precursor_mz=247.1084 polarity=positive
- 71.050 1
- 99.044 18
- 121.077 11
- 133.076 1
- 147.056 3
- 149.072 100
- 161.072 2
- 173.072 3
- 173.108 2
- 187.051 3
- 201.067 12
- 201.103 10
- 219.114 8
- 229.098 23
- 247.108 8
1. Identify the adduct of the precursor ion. [M+H]+
2. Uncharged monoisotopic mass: 246.1004
3. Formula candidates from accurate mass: C5H16ClFN6O2 (+1.6 ppm), C10H15FN2O4 (-1.9 ppm), C13H14N2O3 (+2.8 ppm), C13H14F4 (-8.3 ppm), C13H17ClF2 (+9.9 ppm); 16 CHNOPSFCl formulas within 10 ppm
4. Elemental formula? C13H14N2O3
5. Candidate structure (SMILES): C(=O)(C1CCOC1)N1CC(=O)Nc2ccccc21
6. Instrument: Bruker timsTOF Pro 2
7. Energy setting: 20 eV
8. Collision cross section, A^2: 153.2
